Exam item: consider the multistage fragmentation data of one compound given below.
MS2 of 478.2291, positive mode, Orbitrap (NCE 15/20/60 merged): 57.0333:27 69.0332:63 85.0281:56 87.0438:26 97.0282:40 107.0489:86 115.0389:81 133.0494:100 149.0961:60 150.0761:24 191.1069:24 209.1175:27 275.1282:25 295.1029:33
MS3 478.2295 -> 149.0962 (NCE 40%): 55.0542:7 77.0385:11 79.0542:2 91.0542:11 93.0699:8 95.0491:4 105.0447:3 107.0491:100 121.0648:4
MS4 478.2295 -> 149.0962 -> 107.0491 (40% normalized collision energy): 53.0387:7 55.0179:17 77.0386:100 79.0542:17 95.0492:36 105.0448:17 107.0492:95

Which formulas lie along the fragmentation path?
C21H36NO11+ -(C11H23NO10)-> C10H13O+ -(C3H6)-> C7H7O+
Question: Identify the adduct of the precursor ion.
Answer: [M+NH4]+
Question: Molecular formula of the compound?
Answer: C21H32O11
Question: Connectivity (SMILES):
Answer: CC(CCc1ccc(O)cc1)OC1OC(COC2OCC(O)(CO)C2O)C(O)C(O)C1O
Question: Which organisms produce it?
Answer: Parthenocissus tricuspidata, Betula pubescens, Betula platyphylla, Acer maximowiczianum and 2 more
